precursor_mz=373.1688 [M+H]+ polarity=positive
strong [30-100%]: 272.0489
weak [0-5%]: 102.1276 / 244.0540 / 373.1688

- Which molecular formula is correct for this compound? C19H24N4O2S
- Give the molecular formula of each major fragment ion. 272.0489 C13H10N3O2S+
- Putative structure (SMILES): CC(C)N(C(=O)CSc1ccc(NC(=O)c2ccccc2)nn1)C(C)C
- MS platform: Orbitrap ID-X
- Which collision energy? NCE 20
